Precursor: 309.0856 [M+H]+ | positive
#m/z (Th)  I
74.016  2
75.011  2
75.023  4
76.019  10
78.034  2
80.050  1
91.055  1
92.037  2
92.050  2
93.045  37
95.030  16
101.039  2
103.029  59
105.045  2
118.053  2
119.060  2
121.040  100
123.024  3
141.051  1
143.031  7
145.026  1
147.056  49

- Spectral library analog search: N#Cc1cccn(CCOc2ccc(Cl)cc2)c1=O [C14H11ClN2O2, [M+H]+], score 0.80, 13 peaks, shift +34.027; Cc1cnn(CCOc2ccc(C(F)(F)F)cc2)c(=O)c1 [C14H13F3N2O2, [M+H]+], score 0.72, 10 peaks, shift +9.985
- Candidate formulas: C10H9FN8O3 (+0.5 ppm), C10H17N2O7P (+3.2 ppm), C15H11F3N2O2 (+3.4 ppm), C14H22Cl2OS (+4.8 ppm), C18H10F2N2O (+7.2 ppm); 66 CHNOPSFCl formulas within 10 ppm
- Formula: C15H11F3N2O2
- Structure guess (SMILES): N#Cc1cccn(CCOc2ccccc2C(F)(F)F)c1=O
- Instrument: Bruker timsTOF Pro 2
- Collision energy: 60 eV
- Collision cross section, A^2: 159.7
